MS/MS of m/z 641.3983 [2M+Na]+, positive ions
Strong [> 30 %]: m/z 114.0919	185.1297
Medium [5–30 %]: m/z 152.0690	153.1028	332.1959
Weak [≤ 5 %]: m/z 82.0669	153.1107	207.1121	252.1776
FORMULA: C16H27N3O3
FRAGMENTS: 207.1121 C11H15N2O2+; 153.1028 C8H13N2O+; 152.0690 C6H11NNaO2+; 114.0919 C6H12NO+
NAME: 1-[(5-tert-butyl-1,2-oxazol-3-yl)methyl]-2-(methoxymethyl)-N-methylpyrrolidine-2-carboxamide
SMILES: CNC(=O)C1(COC)CCCN1Cc1cc(C(C)(C)C)on1
INSTRUMENT: Bruker timsTOF Pro 2
COLLISION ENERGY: 60 eV
CCS: 253.5
